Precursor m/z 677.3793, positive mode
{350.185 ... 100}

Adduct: [2M+Na]+
Formula: C19H25N3O2
Instrument: Bruker timsTOF Pro 2
Collision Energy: 20/40/60 eV combined
Ccs: 250.4
